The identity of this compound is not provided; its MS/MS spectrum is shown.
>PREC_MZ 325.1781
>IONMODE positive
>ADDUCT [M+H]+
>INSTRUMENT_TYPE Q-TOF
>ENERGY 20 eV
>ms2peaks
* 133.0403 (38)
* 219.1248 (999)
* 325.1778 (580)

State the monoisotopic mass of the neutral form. 324.1699
Assign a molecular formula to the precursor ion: C17H21N6O+
Annotated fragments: 219.1248 C11H15N4O+, 133.0403 C7H5N2O+
Suggest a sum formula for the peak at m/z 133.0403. C7H5N2O+
Neutral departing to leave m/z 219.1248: C6H6N2
Which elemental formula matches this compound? C17H20N6O
Sum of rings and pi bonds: 11
Groups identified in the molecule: amide; nitrile; piperidine
Structure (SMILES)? C1(c2n[nH]c(C3CC3)n2)CCCN(C(=O)c2cc(C#N)cn2C)C1
